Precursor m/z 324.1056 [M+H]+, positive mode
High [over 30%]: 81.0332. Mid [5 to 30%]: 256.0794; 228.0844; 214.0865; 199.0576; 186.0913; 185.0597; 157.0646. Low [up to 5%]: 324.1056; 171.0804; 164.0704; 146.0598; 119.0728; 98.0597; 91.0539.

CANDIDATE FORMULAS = C19H17NO2S (+1.0 ppm), C14H20F3NS2 (-1.9 ppm), C14H12F3N5O (-3.3 ppm); 27 CHNOPSFCl formulas within 5 ppm
FORMULA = C19H17NO2S
SMILES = O=C(NCc1ccco1)C(Sc1ccccc1)c1ccccc1
INSTRUMENT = Orbitrap ID-X
COLLISION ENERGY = NCE 15%
